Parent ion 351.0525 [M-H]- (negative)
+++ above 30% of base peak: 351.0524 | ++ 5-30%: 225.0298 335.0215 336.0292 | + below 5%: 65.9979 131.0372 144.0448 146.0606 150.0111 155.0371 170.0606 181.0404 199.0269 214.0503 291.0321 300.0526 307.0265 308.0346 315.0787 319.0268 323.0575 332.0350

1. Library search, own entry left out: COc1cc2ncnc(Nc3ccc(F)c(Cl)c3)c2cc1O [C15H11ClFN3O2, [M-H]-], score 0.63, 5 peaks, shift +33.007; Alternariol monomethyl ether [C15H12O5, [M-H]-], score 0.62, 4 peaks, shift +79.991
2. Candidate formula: C19H13ClN2O3
3. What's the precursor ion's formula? C19H12ClN2O3-
4. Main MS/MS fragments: 336.0292 C18H9ClN2O3-, 335.0215 C18H8ClN2O3-, 225.0298 C12H5N2O3-, 214.0503 C12H8NO3-, 181.0404 C11H5N2O-
5. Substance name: Antifungal agent 1
6. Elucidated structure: Cn1c2c(c3cc(O)ccc31)C(=O)C(Nc1ccc(Cl)cc1)=CC2=O
7. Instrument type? Orbitrap ID-X
8. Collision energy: merged NCE 20/45/60
